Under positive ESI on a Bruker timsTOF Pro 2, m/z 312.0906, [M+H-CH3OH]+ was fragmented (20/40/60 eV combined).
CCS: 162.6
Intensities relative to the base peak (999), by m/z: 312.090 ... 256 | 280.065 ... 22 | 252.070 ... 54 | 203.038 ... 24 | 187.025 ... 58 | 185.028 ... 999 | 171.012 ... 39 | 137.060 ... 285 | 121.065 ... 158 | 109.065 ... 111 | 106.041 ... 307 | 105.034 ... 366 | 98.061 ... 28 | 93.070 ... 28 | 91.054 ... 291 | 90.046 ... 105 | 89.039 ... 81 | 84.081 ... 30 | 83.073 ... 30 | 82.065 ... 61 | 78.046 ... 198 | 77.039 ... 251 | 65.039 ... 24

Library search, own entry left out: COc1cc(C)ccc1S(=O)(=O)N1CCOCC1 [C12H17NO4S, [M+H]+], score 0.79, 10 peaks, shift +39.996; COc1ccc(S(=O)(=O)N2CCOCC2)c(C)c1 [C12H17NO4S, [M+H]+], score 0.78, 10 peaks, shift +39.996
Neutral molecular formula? C15H21NO6S
Looking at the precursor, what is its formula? C14H18NO5S+
What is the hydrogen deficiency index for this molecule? 6
Name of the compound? 1-[2-methoxy-5-(methoxymethyl)benzenesulfonyl]piperidine-2-carboxylic acid
Any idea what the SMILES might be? COc1ccc(COC)cc1S(=O)(=O)N1CCCCC1C(=O)O
